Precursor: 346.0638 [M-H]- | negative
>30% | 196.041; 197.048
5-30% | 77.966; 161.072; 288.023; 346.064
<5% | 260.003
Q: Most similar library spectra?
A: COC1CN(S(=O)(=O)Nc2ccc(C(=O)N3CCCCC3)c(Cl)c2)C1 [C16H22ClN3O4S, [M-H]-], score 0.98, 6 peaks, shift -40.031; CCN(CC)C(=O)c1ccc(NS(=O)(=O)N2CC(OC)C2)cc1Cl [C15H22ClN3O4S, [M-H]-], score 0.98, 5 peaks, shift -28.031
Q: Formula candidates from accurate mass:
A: C10H21NO8S2 (+0.6 ppm), C13H18ClN3O4S (+1.2 ppm), C16H15Cl2N5 (+1.8 ppm), C16H17ClF3NS (-3.3 ppm), C12H21ClF2NO2PS (+6.8 ppm); 102 CHNOPSFCl formulas within 10 ppm
Q: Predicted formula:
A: C13H18ClN3O4S
Q: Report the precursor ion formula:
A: C13H17ClN3O4S-
Q: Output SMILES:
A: COC1CN(S(=O)(=O)Nc2ccc(C(=O)N(C)C)c(Cl)c2)C1
Q: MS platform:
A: Bruker timsTOF Pro 2
Q: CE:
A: 40 eV
Q: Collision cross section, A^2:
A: 181.6
